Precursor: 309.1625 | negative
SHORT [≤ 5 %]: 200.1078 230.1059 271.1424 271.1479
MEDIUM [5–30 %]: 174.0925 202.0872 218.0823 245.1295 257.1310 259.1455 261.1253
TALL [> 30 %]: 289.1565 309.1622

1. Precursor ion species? [M-H]-
2. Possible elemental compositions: C17H27O3P (0.0 ppm), C16H23FN2O3 (+1.6 ppm), C14H28FO4P (-3.7 ppm), C19H22N2O2 (+5.3 ppm); 25 CHNOPSFCl formulas within 10 ppm
3. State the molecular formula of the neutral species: C16H23FN2O3
4. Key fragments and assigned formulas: 289.1565 C16H21N2O3-, 261.1253 C14H17N2O3-, 259.1455 C15H19N2O2-, 245.1295 C14H17N2O2-, 218.0823 C12H12NO3-, 202.0872 C12H12NO2-, 174.0925 C11H12NO-
5. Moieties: amide, alcohol, benzene ring, aryl fluoride
6. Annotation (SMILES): CCN(CCO)C(=O)c1ccc(NC(=O)CC(C)C)c(F)c1
7. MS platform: Bruker timsTOF Pro 2
8. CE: 20 eV
9. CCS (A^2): 182.9
